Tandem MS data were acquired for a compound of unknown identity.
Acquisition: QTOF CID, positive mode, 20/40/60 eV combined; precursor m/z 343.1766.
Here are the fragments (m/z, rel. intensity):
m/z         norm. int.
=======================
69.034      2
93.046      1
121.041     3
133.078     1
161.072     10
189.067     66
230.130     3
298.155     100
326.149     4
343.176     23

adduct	[M+H]+
formula	C18H22N4O3
smiles	NC(=O)C1C2CCCC2CN1C(=O)c1ccnc(NC(=O)C2CC2)c1
